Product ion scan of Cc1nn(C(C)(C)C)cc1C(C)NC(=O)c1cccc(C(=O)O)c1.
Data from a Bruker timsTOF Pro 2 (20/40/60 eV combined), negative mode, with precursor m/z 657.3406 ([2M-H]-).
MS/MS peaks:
BIG PEAKS, >30%: 328.1674 [C18H22N3O3-]. MID-SIZE PEAKS, 5-30%: 120.0451 [C7H6NO-]. SMALL PEAKS, <5%: 284.1757 [C17H22N3O-].
